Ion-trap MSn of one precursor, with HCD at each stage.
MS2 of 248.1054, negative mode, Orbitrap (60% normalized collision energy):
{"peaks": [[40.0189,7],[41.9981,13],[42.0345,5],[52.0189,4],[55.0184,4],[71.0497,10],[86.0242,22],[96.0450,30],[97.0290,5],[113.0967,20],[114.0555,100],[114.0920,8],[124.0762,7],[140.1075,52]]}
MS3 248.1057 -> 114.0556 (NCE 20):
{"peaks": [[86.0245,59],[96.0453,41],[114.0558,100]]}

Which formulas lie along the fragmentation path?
C11H19ClNO3- -(C6H11ClO)-> C5H8NO2-
{"adduct": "[M+Cl]-", "formula": "C11H19NO3", "smiles": "CC(C)C(C)C(=O)NC1(C(=O)O)CCC1"}
